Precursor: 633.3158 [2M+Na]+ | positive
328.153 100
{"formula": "C17H23NO4", "instrument": "Bruker timsTOF Pro 2", "collision_energy": "40 eV", "ccs": "248.6"}
